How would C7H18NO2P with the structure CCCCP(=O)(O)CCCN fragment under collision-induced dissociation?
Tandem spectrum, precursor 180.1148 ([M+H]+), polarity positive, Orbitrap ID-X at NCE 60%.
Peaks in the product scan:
high (above 30% of base peak): [55.0540, 57.0697, 64.9785, 121.0412]
mid (5-30%): [41.0385, 163.0883]
low (below 5%): [66.9941, 46.9680, 85.0199]
